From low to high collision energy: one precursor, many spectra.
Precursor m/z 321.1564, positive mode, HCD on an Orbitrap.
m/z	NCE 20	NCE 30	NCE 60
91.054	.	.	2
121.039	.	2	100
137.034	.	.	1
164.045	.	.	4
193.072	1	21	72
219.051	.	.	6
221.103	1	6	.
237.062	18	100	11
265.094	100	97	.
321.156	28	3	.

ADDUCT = [M+H]+
FORMULA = C15H20N4O4
SMILES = CCOc1ccc(-c2noc(CNC(=O)OC(C)(C)C)n2)cn1
